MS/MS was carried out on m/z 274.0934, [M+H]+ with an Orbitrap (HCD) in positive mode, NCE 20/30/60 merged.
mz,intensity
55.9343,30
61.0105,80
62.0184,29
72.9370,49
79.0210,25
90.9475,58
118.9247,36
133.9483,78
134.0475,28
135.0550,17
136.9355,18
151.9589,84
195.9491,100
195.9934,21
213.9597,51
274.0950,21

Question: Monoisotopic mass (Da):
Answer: 273.0862
Question: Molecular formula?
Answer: C12H11N5O3
Question: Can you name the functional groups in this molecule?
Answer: imide; aniline nitrogen; benzene ring
Question: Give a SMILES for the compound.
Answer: Nc1cccc2nnn(C3CCC(=O)NC3=O)c(=O)c12
